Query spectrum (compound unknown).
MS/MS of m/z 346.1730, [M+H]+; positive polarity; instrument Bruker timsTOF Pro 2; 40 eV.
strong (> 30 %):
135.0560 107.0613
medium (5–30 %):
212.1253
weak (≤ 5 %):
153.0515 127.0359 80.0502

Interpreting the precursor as [M+H]+ gives M = 346.1730 - 1.0073, i.e. 345.1657 Da.
Mass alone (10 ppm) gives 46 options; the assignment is C19H21F2N3O, error +1.3 ppm, RDBE 10.
Peak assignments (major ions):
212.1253 C12H16F2N+, loss of C7H6N2O
135.0560 C7H7N2O+, loss of C12H15F2N
The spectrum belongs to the C19H21F2N3O compound O=C(CCc1ccncn1)N1CCC(Cc2ccc(F)c(F)c2)CC1.
